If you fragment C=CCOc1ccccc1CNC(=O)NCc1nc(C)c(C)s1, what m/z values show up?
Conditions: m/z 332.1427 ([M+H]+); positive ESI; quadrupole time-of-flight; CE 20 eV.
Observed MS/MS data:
91.0547=14
119.0859=6
126.0375=100
143.0641=78
147.0810=67
164.1078=9
169.0435=75
332.1433=7
Collision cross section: 177.9
